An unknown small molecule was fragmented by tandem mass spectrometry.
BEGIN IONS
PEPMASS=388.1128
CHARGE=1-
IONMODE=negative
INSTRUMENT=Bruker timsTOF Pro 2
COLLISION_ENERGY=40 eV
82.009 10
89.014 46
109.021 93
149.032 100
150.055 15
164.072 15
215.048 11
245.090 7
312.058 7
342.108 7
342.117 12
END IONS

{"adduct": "[M+HCOO]-", "formula": "C15H16F3N3O3", "smiles": "COc1ccc(CNC(=O)c2cnn(CC(F)(F)F)c2)cc1OC"}
